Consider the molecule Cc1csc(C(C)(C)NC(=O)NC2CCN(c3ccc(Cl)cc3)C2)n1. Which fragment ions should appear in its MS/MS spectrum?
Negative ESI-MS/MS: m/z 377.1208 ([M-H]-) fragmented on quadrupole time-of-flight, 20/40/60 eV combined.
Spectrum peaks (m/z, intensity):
peaks = [(70.999,57),(98.007,800,"C4H4NS-"),(98.011,288),(193.053,214,"C10H10ClN2-"),(237.080,510,"C12H14ClN2O-"),(278.106,660,"C14H17ClN3O-"),(281.106,180),(377.120,1000,"C18H22ClN4OS-")]
